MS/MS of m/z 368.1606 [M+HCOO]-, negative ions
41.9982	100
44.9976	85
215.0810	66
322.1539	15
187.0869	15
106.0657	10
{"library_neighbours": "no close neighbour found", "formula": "C19H21N3O2", "diagnostic_ions": "41.9982 = cyanate", "smiles": "Cc1ccccc1NC(=O)NCC(O)c1ccc2c(ccn2C)c1", "instrument": "Orbitrap ID-X, MSn scans merged into one pseudo-MS2", "collision_energy": "stepped or merged NCE 15/20/40/60"}
